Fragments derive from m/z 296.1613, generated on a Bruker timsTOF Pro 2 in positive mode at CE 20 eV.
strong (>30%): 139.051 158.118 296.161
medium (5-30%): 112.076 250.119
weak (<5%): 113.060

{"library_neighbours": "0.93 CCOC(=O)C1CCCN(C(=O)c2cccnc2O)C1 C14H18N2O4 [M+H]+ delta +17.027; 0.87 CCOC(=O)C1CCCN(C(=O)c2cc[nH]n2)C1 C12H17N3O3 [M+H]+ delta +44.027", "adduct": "[M+H]+", "neutral_mass": "295.1532", "formula": "C14H21N3O4", "neutral_losses": "C2H6O (ethanol) to 250.119", "smiles": "CCOC(=O)C1CCCN(C(=O)CCc2nc(C)no2)C1", "name": "ethyl 1-[3-(3-methyl-1,2,4-oxadiazol-5-yl)propanoyl]piperidine-3-carboxylate"}
